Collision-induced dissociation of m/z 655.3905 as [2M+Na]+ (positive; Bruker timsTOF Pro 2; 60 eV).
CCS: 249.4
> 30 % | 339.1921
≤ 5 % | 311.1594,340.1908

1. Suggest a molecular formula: C16H24N6O
2. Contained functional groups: piperidine; pyrimidine
3. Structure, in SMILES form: C1CCC(c2nncn2C(C)C)CN1c1cc(OCC)ncn1
